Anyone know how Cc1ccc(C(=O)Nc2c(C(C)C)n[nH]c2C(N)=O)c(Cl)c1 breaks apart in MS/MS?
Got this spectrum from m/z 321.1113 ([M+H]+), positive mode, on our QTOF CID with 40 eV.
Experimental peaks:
(178.062,1.00) C8H8N3O2+; (153.011,0.88) C8H6ClO+; (125.016,0.19) C7H6Cl+; (304.086,0.04) C15H15ClN3O2+; (286.075,0.03) C15H13ClN3O+; (89.040,0.03) C7H5+
CCS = 171.7
